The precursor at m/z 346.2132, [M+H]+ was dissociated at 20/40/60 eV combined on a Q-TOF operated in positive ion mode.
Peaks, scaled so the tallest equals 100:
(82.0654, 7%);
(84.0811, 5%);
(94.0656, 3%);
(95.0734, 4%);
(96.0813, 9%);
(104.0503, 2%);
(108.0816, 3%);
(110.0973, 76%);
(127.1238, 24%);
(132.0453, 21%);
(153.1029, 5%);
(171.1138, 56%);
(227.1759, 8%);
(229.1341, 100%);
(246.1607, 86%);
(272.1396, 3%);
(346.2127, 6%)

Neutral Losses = C5H8O2 (C5H8O2 (Boc group as isobutene + CO2)) to 246.1607
Formula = C19H27N3O3
Groups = tertiary amine; carbamate; benzene ring; piperidine
Smiles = C1CN(Cc2nc3ccccc3o2)CCC1CNC(=O)OC(C)(C)C
